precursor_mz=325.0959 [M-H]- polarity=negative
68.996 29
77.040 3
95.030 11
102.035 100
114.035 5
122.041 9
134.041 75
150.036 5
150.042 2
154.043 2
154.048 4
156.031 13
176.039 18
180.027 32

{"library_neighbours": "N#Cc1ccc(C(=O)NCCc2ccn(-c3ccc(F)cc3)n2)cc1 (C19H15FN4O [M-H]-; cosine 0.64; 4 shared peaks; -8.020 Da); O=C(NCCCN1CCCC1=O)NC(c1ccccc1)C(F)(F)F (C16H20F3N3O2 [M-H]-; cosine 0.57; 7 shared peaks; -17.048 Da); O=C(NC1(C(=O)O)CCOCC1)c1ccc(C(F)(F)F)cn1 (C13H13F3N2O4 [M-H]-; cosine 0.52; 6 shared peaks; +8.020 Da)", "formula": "C16H14F4N2O", "fragments": "180.027 C9H4F2NO-, 176.039 C9H5FN2O-, 134.041 C8H5FN-, 102.035 C7H4N-, 68.996 CF3-", "smiles": "O=C(NCc1ccc(F)cc1)NC(c1ccccc1)C(F)(F)F", "instrument": "Bruker timsTOF Pro 2", "collision_energy": "40 eV", "ccs": "170.7"}
